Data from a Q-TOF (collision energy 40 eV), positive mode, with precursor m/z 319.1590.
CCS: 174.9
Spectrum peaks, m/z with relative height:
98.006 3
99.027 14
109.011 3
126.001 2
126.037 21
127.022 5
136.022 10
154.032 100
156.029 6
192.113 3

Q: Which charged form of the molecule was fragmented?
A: [M+H]+
Q: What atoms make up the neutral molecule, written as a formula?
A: C16H22N4OS
Q: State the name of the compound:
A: 4-[(1H-imidazol-2-yl)methyl]-1-[4-(propan-2-yl)-1,3-thiazole-5-carbonyl]piperidine
Q: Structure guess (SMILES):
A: CC(C)c1ncsc1C(=O)N1CCC(Cc2ncc[nH]2)CC1
